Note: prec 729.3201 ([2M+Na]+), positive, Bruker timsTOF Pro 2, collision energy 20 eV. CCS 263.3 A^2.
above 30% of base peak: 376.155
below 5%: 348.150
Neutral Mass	353.1652
Formula	C19H20FN5O
